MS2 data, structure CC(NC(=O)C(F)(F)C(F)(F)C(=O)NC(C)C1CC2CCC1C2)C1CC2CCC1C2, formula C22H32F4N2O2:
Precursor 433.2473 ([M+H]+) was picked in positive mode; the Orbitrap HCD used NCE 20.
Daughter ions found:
| M/Z | I(rel) % | assignment |
| :-: | :-: | :-: |
| 67.0540 | 3 | C5H7+ |
| 81.0694 | 27 | C6H9+ |
| 123.1164 | 100 | C9H15+ |
| 149.0592 | 5 |  |
| 189.0279 | 20 | C4H5F4N2O2+ |
| 310.1427 | 4 |  |
| 311.1378 | 90 | C13H19F4N2O2+ |
| 311.1802 | 3 |  |
| 433.2479 | 100 | C22H33F4N2O2+ |
